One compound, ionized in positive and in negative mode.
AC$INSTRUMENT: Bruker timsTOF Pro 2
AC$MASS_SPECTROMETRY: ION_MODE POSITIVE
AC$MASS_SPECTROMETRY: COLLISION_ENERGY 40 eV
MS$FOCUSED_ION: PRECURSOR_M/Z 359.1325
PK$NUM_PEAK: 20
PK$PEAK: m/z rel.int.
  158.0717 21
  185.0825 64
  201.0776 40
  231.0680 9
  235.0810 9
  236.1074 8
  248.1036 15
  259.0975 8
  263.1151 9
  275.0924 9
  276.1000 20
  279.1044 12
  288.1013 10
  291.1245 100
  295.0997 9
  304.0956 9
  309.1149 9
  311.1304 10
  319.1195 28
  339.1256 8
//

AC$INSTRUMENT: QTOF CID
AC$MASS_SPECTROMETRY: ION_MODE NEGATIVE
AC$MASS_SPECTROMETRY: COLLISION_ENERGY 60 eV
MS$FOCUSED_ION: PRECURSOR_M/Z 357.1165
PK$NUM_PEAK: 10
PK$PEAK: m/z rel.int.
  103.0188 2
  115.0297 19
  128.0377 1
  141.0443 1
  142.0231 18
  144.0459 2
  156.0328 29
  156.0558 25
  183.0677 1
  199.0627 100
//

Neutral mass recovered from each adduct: 358.1252 from 359.1325 as [M+H]+; 358.1238 from 357.1165 as [M-H]-.
Suggest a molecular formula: C18H16F2N4O2
Which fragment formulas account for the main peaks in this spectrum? from the [M-H]- precursor, 199.0627 C10H7N4O-; 156.0558 C9H6N3-
Structure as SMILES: c1cc(C(F)(F)C(=O)Nc2cccc(-c3n[nH]c(C)n3)c2)ccc1OC
